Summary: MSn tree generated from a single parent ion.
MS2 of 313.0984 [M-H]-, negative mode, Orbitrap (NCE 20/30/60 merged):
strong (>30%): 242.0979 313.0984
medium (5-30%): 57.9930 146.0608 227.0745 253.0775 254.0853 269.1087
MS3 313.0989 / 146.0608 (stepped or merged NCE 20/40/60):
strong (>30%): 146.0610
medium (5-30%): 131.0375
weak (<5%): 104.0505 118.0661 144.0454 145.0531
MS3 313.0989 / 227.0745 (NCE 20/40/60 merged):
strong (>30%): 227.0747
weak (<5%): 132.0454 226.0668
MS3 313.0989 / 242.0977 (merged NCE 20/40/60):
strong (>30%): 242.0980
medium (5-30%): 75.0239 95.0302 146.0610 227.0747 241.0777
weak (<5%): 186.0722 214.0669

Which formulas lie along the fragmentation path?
C17H14FN2O3-, minus FH5NO3 gives C17H9N-
C17H14FN2O3-, minus C2HNO2 gives C15H13FNO-
1. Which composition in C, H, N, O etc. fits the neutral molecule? C17H15FN2O3
2. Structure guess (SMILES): Cn1cc(C=CC(=O)c2cccc(F)c2)cc1C=CC(=O)NO
